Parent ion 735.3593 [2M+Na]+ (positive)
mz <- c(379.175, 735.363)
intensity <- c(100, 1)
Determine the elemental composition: C19H24N4O3. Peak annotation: 379.175 C19H24N4NaO3+. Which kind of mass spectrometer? Bruker timsTOF Pro 2. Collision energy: 20 eV. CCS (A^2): 264.6.
